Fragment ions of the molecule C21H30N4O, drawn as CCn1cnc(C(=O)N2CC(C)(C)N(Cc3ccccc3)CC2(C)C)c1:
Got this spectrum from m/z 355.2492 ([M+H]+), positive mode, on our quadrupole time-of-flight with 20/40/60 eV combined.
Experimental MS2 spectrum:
91.0554 (36), 95.0251 (16), 123.0564 (100), 162.1287 (12), 176.1192 (5), 194.1300 (55), 284.1767 (34), 355.2499 (69)
Collision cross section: 188.5
